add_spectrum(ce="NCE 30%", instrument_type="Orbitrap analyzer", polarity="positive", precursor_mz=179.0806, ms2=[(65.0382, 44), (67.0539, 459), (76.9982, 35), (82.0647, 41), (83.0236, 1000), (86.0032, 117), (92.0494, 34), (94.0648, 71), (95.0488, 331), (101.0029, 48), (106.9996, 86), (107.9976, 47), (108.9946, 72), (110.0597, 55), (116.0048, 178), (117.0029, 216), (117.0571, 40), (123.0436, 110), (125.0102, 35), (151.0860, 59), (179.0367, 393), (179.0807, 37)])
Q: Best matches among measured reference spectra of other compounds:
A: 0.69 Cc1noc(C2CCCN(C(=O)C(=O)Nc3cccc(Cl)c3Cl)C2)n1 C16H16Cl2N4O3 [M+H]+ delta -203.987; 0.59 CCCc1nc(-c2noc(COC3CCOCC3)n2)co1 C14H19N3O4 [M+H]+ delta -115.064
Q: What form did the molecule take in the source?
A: [M+H-H2O]+
Q: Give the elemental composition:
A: C9H12N2O3
Q: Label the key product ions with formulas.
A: 151.0860 C8H11N2O+; 95.0488 C6H7O+; 83.0236 C3H3N2O+; 67.0539 C5H7+; 65.0382 C5H5+
Q: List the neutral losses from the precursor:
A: CO (carbon monoxide) to 151.0860
Q: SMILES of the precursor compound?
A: Cc1noc(C2C(C(=O)O)C2(C)C)n1
